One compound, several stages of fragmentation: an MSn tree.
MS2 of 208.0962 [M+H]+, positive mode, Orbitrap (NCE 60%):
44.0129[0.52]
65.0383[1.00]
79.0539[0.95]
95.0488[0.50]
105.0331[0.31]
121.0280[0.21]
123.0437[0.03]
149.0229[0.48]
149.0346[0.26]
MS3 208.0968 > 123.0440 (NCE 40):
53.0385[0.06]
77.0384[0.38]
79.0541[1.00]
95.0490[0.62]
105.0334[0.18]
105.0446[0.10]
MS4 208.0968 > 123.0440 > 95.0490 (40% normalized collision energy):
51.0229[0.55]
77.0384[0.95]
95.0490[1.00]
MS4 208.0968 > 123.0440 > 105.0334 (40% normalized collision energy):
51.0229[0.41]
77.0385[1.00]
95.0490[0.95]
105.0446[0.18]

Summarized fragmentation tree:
C11H14NO3+ -(C4H7NO)-> C7H7O2+ -(CO)-> C6H7O+
C11H14NO3+ -(C4H7NO)-> C7H7O2+ -(H2O)-> C7H5O+
FORMULA	C11H13NO3
NAME	N-Isopropylterephthalamic acid
SMILES	CC(C)NC(=O)c1ccc(C(=O)O)cc1
